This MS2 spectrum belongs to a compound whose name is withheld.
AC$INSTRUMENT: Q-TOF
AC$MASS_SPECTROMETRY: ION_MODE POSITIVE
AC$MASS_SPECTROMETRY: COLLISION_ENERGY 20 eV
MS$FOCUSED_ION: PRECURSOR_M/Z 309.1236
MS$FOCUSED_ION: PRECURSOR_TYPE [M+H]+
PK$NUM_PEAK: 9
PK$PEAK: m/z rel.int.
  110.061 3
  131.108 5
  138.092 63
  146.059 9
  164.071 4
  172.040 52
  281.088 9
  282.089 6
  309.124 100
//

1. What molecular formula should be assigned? C18H16N2O3
2. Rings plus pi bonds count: 12
3. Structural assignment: CCOc1cccc(NC(=O)c2c[nH]c(=O)c3ccccc23)c1
